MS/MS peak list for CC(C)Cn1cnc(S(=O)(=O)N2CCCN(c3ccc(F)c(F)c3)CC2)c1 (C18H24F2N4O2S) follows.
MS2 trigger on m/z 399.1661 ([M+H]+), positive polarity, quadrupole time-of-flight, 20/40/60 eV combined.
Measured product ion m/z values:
68.0501 4
69.0578 4
140.0312 7
142.0467 4
144.0623 9
154.0468 2
155.0545 4
156.0622 14
168.0623 18
170.0781 43
171.0729 5
181.0693 3
182.0778 6
187.0540 8
211.1044 5
212.1120 5
275.0663 4
399.1674 100
CCS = 190.8
